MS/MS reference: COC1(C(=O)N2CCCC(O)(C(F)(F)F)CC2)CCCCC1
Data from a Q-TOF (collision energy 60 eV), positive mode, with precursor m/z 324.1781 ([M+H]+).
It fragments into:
77.0393 20
79.0549 68
81.0706 100
85.0455 11
103.0360 15
109.0453 48
127.0358 29
129.0516 24
